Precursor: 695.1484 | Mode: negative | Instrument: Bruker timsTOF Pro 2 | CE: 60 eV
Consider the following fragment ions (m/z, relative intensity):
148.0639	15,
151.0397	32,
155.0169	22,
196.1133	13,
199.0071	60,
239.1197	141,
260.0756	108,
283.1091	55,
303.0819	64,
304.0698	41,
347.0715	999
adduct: [2M-H]-
formula: C16H16N2O5S
smiles: Cc1cc(C(N)=O)ccc1NS(=O)(=O)c1ccc(C(=O)O)c(C)c1
